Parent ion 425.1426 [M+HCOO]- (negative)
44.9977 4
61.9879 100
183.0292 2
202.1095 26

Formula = C15H20N6O6
Rdbe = 9
Class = Purine nucleosides
Smiles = O=[N+]([O-])OCC1OC(n2cnc3c(NC4CCCC4)ncnc32)C(O)C1O
Name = Trabodenoson
Instrument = Orbitrap ID-X
Collision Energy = 20% (normalized)
